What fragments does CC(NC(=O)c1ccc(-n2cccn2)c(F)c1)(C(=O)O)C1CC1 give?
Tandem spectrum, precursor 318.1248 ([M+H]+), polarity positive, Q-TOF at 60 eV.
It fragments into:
strong (>30%): 161.051 [C9H6FN2+] 134.041
medium (5-30%): 189.046 [C10H6FN2O+] 160.043 [C9H5FN2+] 141.045 [C9H5N2+] 135.036 133.045 114.034 108.024 [C6H3FN+] 107.029 [C7H4F+]
weak (<5%): 120.024 [C7H3FN+] 116.049
